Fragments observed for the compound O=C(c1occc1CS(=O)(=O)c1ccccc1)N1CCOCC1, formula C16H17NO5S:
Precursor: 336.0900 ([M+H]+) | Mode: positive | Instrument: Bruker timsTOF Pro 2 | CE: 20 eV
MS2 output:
109.0291, 6% (C6H5O2+);
114.0559, 13% (C5H8NO2+);
125.0062, 3% (C6H5OS+);
185.0605, 6%;
194.0820, 100% (C10H12NO3+);
249.0219, 15% (C12H9O4S+);
336.0909, 71% (C16H18NO5S+)
CCS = 172.7
